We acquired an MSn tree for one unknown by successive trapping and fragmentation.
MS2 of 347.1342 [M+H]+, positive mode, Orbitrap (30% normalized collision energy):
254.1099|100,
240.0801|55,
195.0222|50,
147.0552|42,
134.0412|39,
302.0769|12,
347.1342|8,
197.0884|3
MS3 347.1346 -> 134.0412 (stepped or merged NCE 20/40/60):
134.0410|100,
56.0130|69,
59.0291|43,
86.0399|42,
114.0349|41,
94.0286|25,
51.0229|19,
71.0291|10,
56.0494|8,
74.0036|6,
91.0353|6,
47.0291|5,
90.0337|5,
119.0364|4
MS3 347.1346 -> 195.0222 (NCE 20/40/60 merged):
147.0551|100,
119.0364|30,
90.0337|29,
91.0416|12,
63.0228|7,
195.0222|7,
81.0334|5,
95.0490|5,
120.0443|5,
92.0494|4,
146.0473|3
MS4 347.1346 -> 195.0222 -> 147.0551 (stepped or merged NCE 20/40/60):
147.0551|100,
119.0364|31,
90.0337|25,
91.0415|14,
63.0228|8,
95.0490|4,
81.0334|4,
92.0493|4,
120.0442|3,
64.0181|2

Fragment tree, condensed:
C14H21F2N4O2S+ -(C9H15N3OS)-> C5H6F2NO+
C14H21F2N4O2S+ -(C6H14F2N2)-> C8H7N2O2S+ -(OS)-> C8H7N2O+
- Write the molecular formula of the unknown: C14H20F2N4O2S
- What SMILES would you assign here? CN=S(=O)(c1ccc(NC(=O)N2CCC(F)(F)C2)cc1)N(C)C
- Name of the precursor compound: 3,3-difluoro-N-[4-(trimethyl-S-aminosulfonimidoyl)phenyl]pyrrolidine-1-carboxamide
